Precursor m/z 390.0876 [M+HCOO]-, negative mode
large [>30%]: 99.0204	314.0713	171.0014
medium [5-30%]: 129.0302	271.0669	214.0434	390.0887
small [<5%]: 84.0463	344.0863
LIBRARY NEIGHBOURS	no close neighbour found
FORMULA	C14H17ClFN3O4
FRAGMENTS	314.0713 C13H14ClFN3O3-; 271.0669 C12H13ClFN2O2-; 171.0014 C8H5ClFO-; 129.0302 C4H5N2O3-; 99.0204 C3H3N2O2-
SMILES	NC(=O)NC(CO)C(=O)N1CCOC(c2ccc(F)cc2Cl)C1
NAME	{1-[2-(2-chloro-4-fluorophenyl)morpholin-4-yl]-3-hydroxy-1-oxopropan-2-yl}urea
INSTRUMENT	Bruker timsTOF Pro 2
COLLISION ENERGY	stepped 20/40/60 eV
CCS	183.1
